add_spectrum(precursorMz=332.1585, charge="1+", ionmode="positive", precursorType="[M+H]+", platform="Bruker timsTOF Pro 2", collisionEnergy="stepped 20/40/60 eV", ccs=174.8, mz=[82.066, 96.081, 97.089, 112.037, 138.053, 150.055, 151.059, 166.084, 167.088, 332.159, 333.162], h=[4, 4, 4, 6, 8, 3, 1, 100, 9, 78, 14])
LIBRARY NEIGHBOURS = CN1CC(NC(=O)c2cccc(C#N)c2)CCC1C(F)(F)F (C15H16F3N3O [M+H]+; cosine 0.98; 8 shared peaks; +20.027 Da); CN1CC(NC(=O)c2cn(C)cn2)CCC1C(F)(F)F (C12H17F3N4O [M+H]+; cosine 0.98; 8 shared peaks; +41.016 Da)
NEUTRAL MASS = 331.1508
FORMULA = C15H20F3N3O2
SMILES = CN1CC(NC(=O)c2coc(C3CCC3)n2)CCC1C(F)(F)F
NAME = 2-cyclobutyl-N-[1-methyl-6-(trifluoromethyl)piperidin-3-yl]-1,3-oxazole-4-carboxamide
